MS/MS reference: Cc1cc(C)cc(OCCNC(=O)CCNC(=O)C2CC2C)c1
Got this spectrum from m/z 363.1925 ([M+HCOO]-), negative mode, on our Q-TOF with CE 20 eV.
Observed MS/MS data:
above 30% of base peak: 121.0661 [C8H9O-] | 5-30%: 195.1137 [C10H15N2O2-],317.1867 [C18H25N2O3-]
CCS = 193.7
